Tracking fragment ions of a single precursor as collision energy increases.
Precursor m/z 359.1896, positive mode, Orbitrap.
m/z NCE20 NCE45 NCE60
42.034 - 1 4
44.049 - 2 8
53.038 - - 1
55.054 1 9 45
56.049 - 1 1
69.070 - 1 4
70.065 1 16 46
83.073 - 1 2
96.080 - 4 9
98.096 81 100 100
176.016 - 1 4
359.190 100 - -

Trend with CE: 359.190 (C19H27N4OS+) dominant early, 98.096 (C6H12N+) dominant late.
ADDUCT	[M+H]+
FRAGMENTS	98.096 C6H12N+; 70.065 C4H8N+; 55.054 C4H7+
FORMULA	C19H26N4OS
SMILES	Cc1nc2ccc(C(=O)NC3CCN(C4CCN(C)CC4)C3)cc2s1
